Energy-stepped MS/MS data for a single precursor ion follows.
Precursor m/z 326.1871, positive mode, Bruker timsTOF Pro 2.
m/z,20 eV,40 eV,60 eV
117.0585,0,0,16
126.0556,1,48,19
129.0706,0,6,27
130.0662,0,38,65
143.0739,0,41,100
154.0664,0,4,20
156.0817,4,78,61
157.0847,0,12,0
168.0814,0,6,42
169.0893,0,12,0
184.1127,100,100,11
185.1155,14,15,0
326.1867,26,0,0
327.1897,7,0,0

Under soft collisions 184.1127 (C13H14N+) leads; under hard collisions 143.0739 (C10H9N+) leads.
Q: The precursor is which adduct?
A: [M+H]+
Q: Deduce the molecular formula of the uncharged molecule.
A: C19H23N3O2
Q: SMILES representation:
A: O=C1CCC(=O)N1CCN1CCCCC1c1cc2ccccc2[nH]1
